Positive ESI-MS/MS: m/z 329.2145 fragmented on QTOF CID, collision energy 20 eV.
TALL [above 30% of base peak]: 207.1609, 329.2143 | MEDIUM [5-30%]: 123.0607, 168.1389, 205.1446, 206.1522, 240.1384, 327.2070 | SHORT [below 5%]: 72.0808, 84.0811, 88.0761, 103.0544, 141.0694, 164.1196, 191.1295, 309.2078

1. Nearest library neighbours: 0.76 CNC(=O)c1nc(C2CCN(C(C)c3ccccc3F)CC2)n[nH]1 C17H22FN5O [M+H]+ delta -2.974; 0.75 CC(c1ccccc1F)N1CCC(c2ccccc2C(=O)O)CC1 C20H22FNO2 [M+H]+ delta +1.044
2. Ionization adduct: [M+H]+
3. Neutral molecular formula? C19H25FN4
4. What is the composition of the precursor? C19H26FN4+
5. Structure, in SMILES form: CC(c1ccc(F)cc1)N1CCN(c2cc(C3(C)CC3)n[nH]2)CC1
